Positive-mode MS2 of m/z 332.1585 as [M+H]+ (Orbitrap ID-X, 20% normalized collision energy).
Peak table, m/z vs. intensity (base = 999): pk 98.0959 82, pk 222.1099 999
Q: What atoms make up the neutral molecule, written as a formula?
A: C15H20F3N3O2
Q: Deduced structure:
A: Cc1cnc(OCC2CCCN(C(=O)CCC(F)(F)F)C2)nc1
